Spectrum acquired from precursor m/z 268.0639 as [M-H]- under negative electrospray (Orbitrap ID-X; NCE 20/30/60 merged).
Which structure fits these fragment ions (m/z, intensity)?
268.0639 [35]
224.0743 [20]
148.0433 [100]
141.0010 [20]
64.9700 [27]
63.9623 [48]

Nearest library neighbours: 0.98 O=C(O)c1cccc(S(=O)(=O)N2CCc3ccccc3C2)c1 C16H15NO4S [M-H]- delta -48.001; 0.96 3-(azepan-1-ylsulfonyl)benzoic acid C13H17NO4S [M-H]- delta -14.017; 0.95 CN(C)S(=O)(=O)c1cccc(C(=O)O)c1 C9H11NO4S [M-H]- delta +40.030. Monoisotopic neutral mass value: 269.0722. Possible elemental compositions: C9H13F2NO6 (+0.3 ppm), C13H8FN5O (-0.4 ppm), C15H12ClN3 (-3.0 ppm), C12H15NO4S (-3.7 ppm); 11 CHNOPSFCl formulas within 5 ppm. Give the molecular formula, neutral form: C12H15NO4S. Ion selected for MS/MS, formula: C12H14NO4S-. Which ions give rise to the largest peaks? 224.0743 C11H14NO2S-, 148.0433 C5H10NO2S-, 141.0010 C6H5O2S-, 64.9700 HO2S-, 63.9623 O2S-. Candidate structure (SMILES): O=C(O)c1cccc(S(=O)(=O)N2CCCCC2)c1.
